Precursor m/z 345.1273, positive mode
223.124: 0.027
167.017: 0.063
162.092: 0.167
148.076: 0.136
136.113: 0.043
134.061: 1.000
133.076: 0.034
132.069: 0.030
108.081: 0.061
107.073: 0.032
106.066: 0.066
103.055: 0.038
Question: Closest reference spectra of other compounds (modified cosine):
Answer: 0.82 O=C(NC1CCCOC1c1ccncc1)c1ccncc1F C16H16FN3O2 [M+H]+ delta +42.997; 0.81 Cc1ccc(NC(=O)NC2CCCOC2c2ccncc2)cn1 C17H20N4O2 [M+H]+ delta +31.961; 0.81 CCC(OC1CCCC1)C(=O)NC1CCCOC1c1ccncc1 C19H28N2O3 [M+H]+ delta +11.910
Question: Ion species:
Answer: [M+H]+
Question: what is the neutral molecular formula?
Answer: C18H20N2O3S
Question: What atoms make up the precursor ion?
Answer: C18H21N2O3S+
Question: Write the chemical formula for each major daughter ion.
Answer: 162.092 C10H12NO+, 148.076 C9H10NO+, 134.061 C8H8NO+
Question: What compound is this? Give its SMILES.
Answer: CCN(C)c1ccc(C(=O)NC2CS(=O)(=O)c3ccccc32)cc1
Question: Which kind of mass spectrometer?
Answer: Bruker timsTOF Pro 2
Question: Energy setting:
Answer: 40 eV
Question: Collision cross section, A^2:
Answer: 192.5
